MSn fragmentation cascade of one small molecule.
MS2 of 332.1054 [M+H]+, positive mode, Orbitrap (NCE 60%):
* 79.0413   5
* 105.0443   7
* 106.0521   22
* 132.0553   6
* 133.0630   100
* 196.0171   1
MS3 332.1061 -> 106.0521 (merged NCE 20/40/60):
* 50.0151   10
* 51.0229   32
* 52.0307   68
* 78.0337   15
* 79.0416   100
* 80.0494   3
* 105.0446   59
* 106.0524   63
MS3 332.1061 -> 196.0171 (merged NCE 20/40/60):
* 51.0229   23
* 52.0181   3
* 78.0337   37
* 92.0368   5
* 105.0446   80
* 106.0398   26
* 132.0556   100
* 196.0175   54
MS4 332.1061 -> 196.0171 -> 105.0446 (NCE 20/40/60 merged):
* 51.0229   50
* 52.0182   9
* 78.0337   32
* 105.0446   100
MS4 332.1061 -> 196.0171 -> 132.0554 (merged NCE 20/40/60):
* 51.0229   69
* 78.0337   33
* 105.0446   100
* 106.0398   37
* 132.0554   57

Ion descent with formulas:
C16H18N3O3S+ -(C9H12O)-> C7H6N3O2S+ -(O2S)-> C7H6N3+
{"formula": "C16H17N3O3S", "smiles": "CCOc1ccc(S(=O)(=O)Nc2ccn3nccc3c2)cc1C"}
